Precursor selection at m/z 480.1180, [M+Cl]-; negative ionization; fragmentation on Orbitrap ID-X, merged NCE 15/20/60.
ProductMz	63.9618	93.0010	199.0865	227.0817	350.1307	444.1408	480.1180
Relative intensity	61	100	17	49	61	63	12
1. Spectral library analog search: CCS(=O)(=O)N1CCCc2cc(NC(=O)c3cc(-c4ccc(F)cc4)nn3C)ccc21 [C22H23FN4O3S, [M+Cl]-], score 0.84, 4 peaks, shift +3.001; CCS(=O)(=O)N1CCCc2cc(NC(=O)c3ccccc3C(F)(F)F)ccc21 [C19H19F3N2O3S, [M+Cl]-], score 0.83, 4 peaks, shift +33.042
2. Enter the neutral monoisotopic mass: 445.1472
3. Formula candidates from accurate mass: C17H30F2NO6PS (-3.0 ppm), C22H24FN3O4S (+3.2 ppm), C14H20FN9O7 (+3.7 ppm), C16H24ClF4N5O3 (-4.0 ppm); 106 CHNOPSFCl formulas within 5 ppm
4. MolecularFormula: C22H24FN3O4S
5. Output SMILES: CCS(=O)(=O)N1CCCc2cc(NC(=O)C3CC(=O)N(c4ccc(F)cc4)C3)ccc21
